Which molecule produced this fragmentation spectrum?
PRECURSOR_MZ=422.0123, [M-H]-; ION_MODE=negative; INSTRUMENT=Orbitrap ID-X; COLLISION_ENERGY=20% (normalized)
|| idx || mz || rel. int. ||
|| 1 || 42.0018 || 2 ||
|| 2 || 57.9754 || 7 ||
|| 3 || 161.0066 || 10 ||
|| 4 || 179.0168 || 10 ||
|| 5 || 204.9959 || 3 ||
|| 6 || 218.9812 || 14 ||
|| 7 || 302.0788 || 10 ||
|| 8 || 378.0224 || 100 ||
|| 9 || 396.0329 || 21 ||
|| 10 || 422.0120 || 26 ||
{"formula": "C19H12F3NO3S2", "groups": "carboxylic acid; lactam; thioether; benzene ring; trifluoromethyl", "smiles": "O=C(O)c1ccc(C=C2SC(=S)N(Cc3cccc(C(F)(F)F)c3)C2=O)cc1", "name": "CY-09"}
